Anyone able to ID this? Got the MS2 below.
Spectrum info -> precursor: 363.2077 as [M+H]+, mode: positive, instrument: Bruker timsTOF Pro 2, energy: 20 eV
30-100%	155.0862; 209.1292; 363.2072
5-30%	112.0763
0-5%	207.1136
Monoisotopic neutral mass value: 362.1994
Which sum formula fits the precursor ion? C23H27N2O2+
Which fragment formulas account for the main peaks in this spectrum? 209.1292 C11H17N2O2+, 155.0862 C12H11+, 112.0763 C6H10NO+
Neutral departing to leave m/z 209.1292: C12H10
Anyone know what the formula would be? C23H26N2O2
Count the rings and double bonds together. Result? 12
Please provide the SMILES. CC(c1cccc2ccccc12)N1CCC(C(=O)NCc2ccco2)CC1
